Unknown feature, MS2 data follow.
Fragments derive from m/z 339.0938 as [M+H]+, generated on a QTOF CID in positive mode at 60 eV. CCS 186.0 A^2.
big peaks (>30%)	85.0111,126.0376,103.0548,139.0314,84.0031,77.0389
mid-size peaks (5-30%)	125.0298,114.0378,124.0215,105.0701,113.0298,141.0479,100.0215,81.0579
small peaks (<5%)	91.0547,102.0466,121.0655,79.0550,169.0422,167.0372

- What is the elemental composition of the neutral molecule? C16H19ClN2O2S
- Annotated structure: Cc1nc(CCNC(=O)COc2cc(C)c(Cl)c(C)c2)cs1
